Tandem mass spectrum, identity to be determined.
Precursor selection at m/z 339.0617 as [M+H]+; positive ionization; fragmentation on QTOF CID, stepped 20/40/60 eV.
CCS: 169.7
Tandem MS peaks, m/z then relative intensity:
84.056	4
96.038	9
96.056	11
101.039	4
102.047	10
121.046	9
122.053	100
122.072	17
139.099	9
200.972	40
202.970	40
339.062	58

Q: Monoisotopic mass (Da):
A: 338.0542
Q: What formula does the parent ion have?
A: C14H17BrFN4+
Q: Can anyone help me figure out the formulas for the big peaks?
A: 200.972 C8H7BrF+, 139.099 C6H11N4+, 122.072 C6H8N3+, 122.053 C8H7F+, 121.046 C8H6F+, 96.056 C4H6N3+, 96.038 C6H5F+, 84.056 C3H6N3+
Q: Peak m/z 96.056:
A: C4H6N3+
Q: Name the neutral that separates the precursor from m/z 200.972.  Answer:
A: C6H10N4
Q: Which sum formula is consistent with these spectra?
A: C14H16BrFN4
Q: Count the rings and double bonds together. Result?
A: 8
Q: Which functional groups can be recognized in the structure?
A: secondary amine; benzene ring; aryl fluoride; aryl bromide
Q: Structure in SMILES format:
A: CC(NC1CCc2ncnn2C1)c1ccc(Br)cc1F
